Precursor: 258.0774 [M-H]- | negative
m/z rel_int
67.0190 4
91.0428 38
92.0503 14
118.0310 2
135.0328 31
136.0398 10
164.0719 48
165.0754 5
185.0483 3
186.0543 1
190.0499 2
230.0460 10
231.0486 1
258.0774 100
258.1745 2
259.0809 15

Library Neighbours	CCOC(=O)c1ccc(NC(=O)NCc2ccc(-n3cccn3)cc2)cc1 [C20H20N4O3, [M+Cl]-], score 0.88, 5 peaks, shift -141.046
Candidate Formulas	C14H13NO4 (+0.8 ppm), C8H19Cl2N3O2 (-2.9 ppm), C15H9N5 (-4.3 ppm); 23 CHNOPSFCl formulas within 10 ppm
Formula	C14H13NO4
Fragments	230.0460 C12H8NO4-, 185.0483 C11H7NO2-, 164.0719 C9H10NO2-, 135.0328 C7H5NO2-, 92.0503 C6H6N-, 91.0428 C6H5N-, 67.0190 C4H3O-
Groups	ester, amide, benzene ring, furan
Smiles	CCOC(=O)c1ccc(NC(=O)c2ccoc2)cc1
Name	ethyl 4-(furan-3-amido)benzoate
Instrument	Bruker timsTOF Pro 2
Collision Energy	stepped 20/40/60 eV
Ccs	161.5
